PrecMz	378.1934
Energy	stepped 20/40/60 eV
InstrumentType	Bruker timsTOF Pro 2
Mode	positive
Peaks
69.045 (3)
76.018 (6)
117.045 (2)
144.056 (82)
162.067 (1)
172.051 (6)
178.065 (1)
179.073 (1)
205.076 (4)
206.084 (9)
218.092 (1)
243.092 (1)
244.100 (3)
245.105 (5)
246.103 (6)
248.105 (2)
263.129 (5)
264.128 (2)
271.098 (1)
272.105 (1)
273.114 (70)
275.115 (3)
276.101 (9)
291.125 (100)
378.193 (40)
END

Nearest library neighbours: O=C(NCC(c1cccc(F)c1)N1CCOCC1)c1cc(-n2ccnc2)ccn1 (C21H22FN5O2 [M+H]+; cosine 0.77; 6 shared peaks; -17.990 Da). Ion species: [M+H]+. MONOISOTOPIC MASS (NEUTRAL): 377.1852. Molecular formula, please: C21H23N5O2. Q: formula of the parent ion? C21H24N5O2+. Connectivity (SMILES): Cc1ccc(CN2CCOCC2)cc1NC(=O)c1cc(-n2cccn2)ccn1.
